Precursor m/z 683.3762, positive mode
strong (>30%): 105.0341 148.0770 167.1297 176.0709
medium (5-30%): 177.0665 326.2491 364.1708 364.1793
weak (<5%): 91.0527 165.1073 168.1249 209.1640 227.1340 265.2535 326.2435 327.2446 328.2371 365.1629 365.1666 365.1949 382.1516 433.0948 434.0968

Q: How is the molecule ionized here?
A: [2M+H]+
Q: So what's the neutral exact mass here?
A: 341.1852
Q: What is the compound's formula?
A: C18H23N5O2
Q: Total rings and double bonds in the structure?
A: 10
Q: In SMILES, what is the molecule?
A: CN(CC(=O)N1CCC(c2nncn2C)CC1)C(=O)c1ccccc1
Q: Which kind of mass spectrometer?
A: Bruker timsTOF Pro 2
Q: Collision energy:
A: 60 eV
Q: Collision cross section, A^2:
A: 252.1
